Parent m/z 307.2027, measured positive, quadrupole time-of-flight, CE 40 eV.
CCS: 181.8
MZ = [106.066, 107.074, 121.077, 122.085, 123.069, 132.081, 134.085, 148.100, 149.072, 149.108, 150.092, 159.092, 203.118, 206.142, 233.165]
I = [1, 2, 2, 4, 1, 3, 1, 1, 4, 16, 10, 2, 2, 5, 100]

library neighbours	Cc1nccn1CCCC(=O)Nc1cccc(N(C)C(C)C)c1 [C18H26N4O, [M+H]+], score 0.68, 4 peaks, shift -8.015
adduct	[M+H]+
neutral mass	306.1943
candidate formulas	C14H27FN2O4 (-0.2 ppm), C17H26N2O3 (+3.5 ppm), C17H26F4 (-5.4 ppm), C12H27ClN6O (+6.3 ppm), C17H29ClF2 (+9.3 ppm); 15 CHNOPSFCl formulas within 10 ppm
formula	C17H26N2O3
precursor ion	C17H27N2O3+
fragments	233.165 C14H21N2O+; 206.142 C12H18N2O+; 150.092 C9H12NO+; 149.108 C9H13N2+; 149.072 C8H9N2O+
name	ethyl 2-{[3-(2,2-dimethylpropanamido)-4-methylphenyl]amino}propanoate
smiles	CCOC(=O)C(C)Nc1ccc(C)c(NC(=O)C(C)(C)C)c1
